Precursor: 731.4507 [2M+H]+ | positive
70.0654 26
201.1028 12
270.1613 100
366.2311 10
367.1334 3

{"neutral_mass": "365.2216", "formula": "C21H27N5O", "fragments": "366.2311 C21H28N5O+, 270.1613 C16H20N3O+, 201.1028 C12H13N2O+, 70.0654 C4H8N+", "smiles": "Cc1n[nH]c(C)c1C1CCCN1C(=O)NCCc1c[nH]c2c(C)cccc12", "instrument": "Bruker timsTOF Pro 2", "collision_energy": "40 eV", "ccs": "263.4"}
